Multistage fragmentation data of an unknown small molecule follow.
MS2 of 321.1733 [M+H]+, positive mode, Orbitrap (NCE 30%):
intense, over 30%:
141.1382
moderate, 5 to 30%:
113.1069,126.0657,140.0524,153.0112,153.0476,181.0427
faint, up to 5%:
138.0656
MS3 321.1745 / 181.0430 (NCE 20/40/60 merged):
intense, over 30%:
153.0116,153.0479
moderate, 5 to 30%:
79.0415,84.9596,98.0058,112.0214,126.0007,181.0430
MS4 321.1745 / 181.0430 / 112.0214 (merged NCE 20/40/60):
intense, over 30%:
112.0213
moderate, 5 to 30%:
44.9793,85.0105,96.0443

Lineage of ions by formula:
C16H25N4OS+, minus C8H16N2 gives C8H9N2OS+
Q: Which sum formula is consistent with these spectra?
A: C16H24N4OS
Q: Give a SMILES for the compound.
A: Cc1nsc(NC2CC2)c1C(=O)N1CCC(N2CCCC2)C1
